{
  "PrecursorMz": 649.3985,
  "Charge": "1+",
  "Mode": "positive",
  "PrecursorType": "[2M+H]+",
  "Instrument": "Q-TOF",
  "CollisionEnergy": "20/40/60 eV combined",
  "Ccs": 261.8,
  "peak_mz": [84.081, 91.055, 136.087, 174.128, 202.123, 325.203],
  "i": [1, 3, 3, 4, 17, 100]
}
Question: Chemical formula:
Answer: C19H24N4O
Question: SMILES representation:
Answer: Cc1cnc(NCc2ccc(C(=O)N3CCCCC3)cc2)nc1C
Question: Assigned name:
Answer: 4,5-dimethyl-N-{[4-(piperidine-1-carbonyl)phenyl]methyl}pyrimidin-2-amine
